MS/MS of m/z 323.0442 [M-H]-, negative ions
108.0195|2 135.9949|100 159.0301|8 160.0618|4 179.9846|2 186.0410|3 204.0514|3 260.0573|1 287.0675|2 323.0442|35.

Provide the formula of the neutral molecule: C15H9ClN6O. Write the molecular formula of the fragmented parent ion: C15H8ClN6O-. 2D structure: N#Cc1ccc(Cl)c(C(=O)Nc2cnn(-c3ncccn3)c2)c1. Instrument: Orbitrap ID-X. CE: merged NCE 20/30/60.
